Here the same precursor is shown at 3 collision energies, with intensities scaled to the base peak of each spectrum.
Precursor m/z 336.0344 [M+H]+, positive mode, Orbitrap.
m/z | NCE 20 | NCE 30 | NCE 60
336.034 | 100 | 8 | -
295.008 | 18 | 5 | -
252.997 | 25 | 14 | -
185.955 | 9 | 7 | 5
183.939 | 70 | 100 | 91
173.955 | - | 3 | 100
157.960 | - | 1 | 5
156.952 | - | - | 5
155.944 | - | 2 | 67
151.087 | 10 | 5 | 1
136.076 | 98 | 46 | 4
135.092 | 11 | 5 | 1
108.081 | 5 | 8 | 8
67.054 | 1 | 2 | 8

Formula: C14H14BrN3O2
Smiles: Cc1cc(C2CCCN2C(=O)c2cncc(Br)c2)on1
